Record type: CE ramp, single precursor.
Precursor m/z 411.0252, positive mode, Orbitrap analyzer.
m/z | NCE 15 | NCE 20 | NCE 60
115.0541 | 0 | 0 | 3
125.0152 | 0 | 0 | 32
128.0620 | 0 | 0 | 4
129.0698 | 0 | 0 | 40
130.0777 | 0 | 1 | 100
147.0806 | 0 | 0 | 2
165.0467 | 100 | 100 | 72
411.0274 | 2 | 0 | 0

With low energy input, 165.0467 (C10H10Cl+) is the prominent product ion; with high energy input, 130.0777 (C10H10+) is.
Ion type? [M+H]+. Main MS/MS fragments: 165.0467 C10H10Cl+, 130.0777 C10H10+, 129.0698 C10H9+, 125.0152 C7H6Cl+. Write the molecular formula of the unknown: C19H17Cl3N2S. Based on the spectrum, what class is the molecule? Benzene and substituted derivatives / Phenylbutylamines. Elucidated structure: Clc1ccc(CCC(Cn2ccnc2)Sc2c(Cl)cccc2Cl)cc1. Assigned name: Butoconazole.
